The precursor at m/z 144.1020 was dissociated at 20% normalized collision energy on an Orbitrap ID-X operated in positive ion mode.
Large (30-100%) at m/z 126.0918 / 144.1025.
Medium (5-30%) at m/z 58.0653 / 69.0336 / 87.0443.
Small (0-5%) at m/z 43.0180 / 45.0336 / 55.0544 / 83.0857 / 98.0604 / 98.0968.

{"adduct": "[M+H]+", "neutral_mass": "143.0946", "precursor_ion": "C7H14NO2+", "fragments": "126.0918 C7H12NO+, 98.0968 C6H12N+, 87.0443 C4H7O2+, 69.0336 C4H5O+, 58.0653 C3H8N+", "neutral_losses": "H2O (water) to 126.0918; CH2O2 (formic acid (or H2O + CO)) to 98.0968", "formula": "C7H13NO2", "rdbe": "2", "groups": "carboxylic acid; secondary amine; pyrrolidine", "name": "2-ethylpyrrolidine-3-carboxylic acid", "smiles": "CCC1NCCC1C(=O)O"}
